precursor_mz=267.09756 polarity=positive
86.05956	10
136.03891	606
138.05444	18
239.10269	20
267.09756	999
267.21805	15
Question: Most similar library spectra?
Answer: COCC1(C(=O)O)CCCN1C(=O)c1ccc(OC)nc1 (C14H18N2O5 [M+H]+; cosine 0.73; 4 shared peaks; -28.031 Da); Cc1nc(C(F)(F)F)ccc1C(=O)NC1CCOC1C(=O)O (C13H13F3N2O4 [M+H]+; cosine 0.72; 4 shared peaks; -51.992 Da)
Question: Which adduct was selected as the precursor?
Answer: [M+H]+
Question: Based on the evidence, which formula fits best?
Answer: C12H14N2O5
Question: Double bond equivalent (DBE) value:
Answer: 7
Question: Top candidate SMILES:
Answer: COc1ccc(C(=O)N2CCOC(C(=O)O)C2)cn1
Question: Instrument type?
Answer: Orbitrap ID-X
Question: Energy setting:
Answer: NCE 20%
